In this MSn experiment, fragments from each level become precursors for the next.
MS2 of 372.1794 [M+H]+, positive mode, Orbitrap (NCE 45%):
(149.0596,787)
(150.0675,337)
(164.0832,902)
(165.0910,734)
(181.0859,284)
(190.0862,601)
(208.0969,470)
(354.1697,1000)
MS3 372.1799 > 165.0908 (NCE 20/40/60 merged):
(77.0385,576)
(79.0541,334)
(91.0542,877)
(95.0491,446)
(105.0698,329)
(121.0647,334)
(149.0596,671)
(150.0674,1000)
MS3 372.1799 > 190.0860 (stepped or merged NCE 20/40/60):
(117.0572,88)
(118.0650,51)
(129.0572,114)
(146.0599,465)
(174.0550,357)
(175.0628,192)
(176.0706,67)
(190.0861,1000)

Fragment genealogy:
C21H26NO5+ -(C11H13NO3)-> C10H13O2+
C21H26NO5+ -(C10H14O3)-> C11H12NO2+
Elemental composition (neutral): C21H25NO5. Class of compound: Alkaloids and derivatives / Protoberberine alkaloids and derivatives. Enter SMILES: COc1cc2c(cc1OC)C1Cc3ccc(OC)c(OC)c3C[N+]1([O-])CC2. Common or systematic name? Corynoxidine.
